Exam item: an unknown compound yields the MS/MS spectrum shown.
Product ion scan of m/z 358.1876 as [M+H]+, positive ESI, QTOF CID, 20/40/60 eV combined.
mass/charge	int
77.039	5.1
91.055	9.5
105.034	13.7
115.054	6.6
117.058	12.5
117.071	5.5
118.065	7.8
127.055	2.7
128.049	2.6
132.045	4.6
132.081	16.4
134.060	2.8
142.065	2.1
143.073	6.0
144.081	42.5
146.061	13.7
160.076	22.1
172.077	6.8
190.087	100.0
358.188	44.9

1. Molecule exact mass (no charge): 357.1801
2. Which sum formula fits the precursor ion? C18H24N5O3+
3. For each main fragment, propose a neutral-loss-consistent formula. 190.087 C11H12NO2+; 160.076 C10H10NO+; 146.061 C9H8NO+; 144.081 C10H10N+; 132.081 C9H10N+; 118.065 C8H8N+; 117.058 C8H7N+; 105.034 C7H5O+
4. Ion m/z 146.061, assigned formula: C9H8NO+
5. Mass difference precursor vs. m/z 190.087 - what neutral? C7H12N4O
6. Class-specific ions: 105.034 = benzoyl
7. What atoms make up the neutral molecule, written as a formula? C18H23N5O3
8. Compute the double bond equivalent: 10
9. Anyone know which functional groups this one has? amide, aniline nitrogen, benzene ring, morpholine
10. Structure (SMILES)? C1COC(c2nc(C)n[nH]2)CN1C(=O)c1ccccc1N1CCOCC1
